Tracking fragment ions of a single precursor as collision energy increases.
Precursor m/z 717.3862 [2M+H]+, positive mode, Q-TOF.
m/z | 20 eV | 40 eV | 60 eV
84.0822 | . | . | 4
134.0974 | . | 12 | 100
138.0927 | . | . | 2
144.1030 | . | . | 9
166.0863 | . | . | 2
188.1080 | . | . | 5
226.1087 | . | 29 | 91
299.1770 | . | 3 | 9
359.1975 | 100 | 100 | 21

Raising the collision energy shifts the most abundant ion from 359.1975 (C20H27N2O4+) to 134.0974 (C9H12N+).
FRAGMENTS: 359.1975 C20H27N2O4+, 226.1087 C11H16NO4+, 134.0974 C9H12N+
FORMULA: C20H26N2O4
SMILES: c1(C)c(C)cccc1N1CC(C(=O)N2CCCCC2C(=O)OC)CC1=O
